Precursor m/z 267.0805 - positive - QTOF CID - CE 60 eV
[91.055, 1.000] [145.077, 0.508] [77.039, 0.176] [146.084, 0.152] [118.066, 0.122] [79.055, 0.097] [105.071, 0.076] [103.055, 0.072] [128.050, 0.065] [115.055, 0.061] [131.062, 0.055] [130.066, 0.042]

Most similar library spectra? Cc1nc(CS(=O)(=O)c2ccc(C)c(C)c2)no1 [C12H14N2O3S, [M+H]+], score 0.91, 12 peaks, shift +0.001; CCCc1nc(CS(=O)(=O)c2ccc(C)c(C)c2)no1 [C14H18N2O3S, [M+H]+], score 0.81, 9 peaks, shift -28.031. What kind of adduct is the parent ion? [M+H]+. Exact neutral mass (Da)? 266.0725. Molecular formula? C12H14N2O3S. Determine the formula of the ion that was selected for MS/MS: C12H15N2O3S+. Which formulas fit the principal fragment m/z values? 105.071 C8H9+; 103.055 C8H7+; 91.055 C7H7+; 77.039 C6H5+. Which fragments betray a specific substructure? 77.039 = phenyl. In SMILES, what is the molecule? Cc1ccc(S(=O)(=O)Cc2noc(C)n2)c(C)c1. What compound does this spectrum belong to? 3-[(2,4-dimethylbenzenesulfonyl)methyl]-5-methyl-1,2,4-oxadiazole.
